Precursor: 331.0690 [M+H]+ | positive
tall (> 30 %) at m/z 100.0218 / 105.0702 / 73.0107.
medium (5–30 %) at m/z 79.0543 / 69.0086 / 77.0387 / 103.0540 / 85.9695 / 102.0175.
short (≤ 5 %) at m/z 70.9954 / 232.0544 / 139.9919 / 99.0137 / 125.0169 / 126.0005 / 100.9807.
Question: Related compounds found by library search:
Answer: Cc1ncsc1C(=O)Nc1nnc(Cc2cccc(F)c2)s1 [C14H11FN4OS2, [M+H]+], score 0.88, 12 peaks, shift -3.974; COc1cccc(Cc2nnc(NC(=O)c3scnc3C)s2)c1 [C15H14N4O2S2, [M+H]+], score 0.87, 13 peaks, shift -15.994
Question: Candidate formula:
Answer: C15H14N4OS2
Question: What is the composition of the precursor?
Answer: C15H15N4OS2+
Question: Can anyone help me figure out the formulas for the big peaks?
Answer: 105.0702 C8H9+; 100.0218 C4H6NS+; 79.0543 C6H7+
Question: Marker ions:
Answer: 77.0387 = phenyl
Question: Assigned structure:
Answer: Cc1ccc(Cc2nnc(NC(=O)c3scnc3C)s2)cc1
Question: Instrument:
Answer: Bruker timsTOF Pro 2
Question: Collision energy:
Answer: 60 eV
Question: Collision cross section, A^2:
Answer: 183.6
